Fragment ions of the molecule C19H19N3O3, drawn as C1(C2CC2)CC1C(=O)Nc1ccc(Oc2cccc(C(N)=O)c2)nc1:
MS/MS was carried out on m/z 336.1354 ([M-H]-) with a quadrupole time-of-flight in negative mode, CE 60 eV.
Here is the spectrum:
M/Z       Rel. Int.
===================
107.025   0.03
108.033   0.75
109.041   0.13
120.045   0.04
135.020   1.00
136.042   0.04
199.051   0.02
CCS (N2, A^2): 191.2
